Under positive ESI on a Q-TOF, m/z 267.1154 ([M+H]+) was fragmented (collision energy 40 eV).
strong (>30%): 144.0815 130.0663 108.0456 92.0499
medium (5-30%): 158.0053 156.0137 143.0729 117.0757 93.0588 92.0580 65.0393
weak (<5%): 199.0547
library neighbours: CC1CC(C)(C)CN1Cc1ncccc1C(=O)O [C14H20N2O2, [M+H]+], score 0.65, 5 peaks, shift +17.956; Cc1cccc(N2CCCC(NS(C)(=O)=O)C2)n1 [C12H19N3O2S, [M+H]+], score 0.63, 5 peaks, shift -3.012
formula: C13H18N2O2S
smiles: CC#CCNc1ccc(S(=O)(=O)NC(C)C)cc1
